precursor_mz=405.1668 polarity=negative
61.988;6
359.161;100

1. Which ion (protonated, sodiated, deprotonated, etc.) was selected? [M+HCOO]-
2. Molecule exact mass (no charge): 360.1685
3. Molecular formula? C19H24N2O5
4. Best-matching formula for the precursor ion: C20H25N2O7-
5. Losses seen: CH2O2 (formic acid from the adduct) to 359.161
6. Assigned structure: O=C(O)C1CCN(C(=O)c2ccc(NC(=O)C3CCCOC3)cc2)CC1
7. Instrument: Orbitrap ID-X
8. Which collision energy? NCE 15%
